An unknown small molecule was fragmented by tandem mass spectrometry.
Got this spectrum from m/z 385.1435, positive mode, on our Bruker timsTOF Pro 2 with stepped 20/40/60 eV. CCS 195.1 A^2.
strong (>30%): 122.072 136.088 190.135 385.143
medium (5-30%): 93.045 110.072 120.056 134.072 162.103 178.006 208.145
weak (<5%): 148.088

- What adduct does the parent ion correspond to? [M+H]+
- Monoisotopic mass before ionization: 384.1353
- PRECURSOR_FORMULA: C20H22ClN4O2+
- Write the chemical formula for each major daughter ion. 208.145 C11H18N3O+, 190.135 C11H16N3+, 136.088 C7H10N3+, 122.072 C6H8N3+, 93.045 C5H5N2+
- Ion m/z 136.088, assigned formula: C7H10N3+
- Name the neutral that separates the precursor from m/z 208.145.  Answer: C9H4ClNO
- Chemical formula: C20H21ClN4O2
- Unsaturation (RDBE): 12
- What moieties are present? amide; alcohol; aniline nitrogen; benzene ring; pyridine; indole; piperidine
- Proposed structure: O=C(Nc1cccnc1N1CCC(CO)CC1)c1cc2ccc(Cl)cc2[nH]1
